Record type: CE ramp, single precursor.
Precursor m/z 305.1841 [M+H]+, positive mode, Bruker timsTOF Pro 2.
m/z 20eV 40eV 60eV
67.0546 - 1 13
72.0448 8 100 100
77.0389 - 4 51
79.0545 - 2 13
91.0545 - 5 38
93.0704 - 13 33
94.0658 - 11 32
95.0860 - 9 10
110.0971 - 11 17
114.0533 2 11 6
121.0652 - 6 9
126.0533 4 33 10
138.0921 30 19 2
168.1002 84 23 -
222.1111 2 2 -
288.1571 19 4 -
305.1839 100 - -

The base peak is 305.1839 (C15H24F3N2O+) when the collision energy is low and 72.0448 (C3H6NO+) when it is high.
Q: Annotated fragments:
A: 288.1571 C15H21F3NO+; 168.1002 C7H13F3N+; 138.0921 C8H12NO+; 126.0533 C4H7F3N+; 114.0533 C3H7F3N+; 110.0971 C7H12N+; 93.0704 C7H9+; 91.0545 C7H7+
Q: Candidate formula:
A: C15H23F3N2O
Q: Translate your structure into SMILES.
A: C12CCC(C1)C(C(=O)N(CCC(F)(F)F)CC1CC1)C2N
